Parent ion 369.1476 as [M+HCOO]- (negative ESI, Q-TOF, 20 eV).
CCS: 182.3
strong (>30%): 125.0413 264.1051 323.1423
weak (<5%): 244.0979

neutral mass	324.1485
candidate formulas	C16H21FN2O4 (+2.7 ppm), C15H26ClFO4 (-3.0 ppm), C9H18F2N8O3 (+7.4 ppm), C7H20F4N8S (+8.1 ppm), C14H21ClN6O (+8.8 ppm); 42 CHNOPSFCl formulas within 10 ppm
formula	C16H21FN2O4
smiles	C1CCC(O)(CC(N)=O)CN1C(=O)COc1cc(C)ccc1F
